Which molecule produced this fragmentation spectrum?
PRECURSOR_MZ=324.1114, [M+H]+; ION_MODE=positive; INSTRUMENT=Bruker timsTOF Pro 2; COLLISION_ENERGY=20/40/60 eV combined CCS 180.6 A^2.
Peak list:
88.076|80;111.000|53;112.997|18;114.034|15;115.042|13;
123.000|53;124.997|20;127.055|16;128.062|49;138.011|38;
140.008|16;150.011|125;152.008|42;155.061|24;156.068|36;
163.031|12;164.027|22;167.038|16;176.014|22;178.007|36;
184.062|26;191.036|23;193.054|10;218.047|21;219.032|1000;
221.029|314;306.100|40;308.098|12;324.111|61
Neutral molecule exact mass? 323.1037. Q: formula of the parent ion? C15H19ClN3O3+. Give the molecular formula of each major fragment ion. 306.100 C15H17ClN3O2+, 219.032 C11H8ClN2O+, 156.068 C10H8N2+, 111.000 C6H4Cl+, 88.076 C4H10NO+. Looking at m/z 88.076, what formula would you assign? C4H10NO+. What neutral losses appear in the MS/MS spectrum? H2O (water) to 306.100. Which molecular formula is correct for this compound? C15H18ClN3O3. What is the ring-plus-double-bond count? 8. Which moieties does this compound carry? amide, alcohol, benzene ring, pyrazole, aryl chloride. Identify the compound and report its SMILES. Cc1nn(-c2ccc(Cl)cc2)cc1C(=O)NC(C)(CO)CO. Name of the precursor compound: 1-(4-chlorophenyl)-N-(1,3-dihydroxy-2-methylpropan-2-yl)-3-methyl-1H-pyrazole-4-carboxamide.
